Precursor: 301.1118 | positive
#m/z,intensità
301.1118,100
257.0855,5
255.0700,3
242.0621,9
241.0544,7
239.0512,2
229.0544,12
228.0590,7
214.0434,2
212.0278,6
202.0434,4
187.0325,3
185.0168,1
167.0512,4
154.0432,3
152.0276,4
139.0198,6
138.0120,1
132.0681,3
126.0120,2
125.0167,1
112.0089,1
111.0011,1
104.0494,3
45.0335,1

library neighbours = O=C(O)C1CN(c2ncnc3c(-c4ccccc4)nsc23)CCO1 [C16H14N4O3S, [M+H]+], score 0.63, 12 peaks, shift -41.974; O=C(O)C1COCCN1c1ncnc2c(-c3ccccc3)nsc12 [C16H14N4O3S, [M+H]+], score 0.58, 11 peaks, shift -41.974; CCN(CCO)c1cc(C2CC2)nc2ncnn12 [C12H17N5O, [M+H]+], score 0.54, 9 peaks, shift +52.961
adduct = [M+H]+
formula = C15H16N4OS
smiles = CCN(CCO)c1ncnc2c(-c3ccccc3)nsc12
instrument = Orbitrap ID-X
collision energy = merged NCE 20/60
